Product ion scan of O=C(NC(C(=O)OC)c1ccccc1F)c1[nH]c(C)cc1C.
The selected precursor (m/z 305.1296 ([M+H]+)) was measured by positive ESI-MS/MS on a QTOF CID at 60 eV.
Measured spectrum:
{picco 65.0389 int. 69 (C5H5+), picco 67.0546 int. 196, picco 77.0387 int. 216 (C6H5+), picco 78.0340 int. 39 (C5H4N+), picco 93.0575 int. 140 (C6H7N+), picco 94.0653 int. 596 (C6H8N+), picco 122.0602 int. 999 (C7H8NO+)}
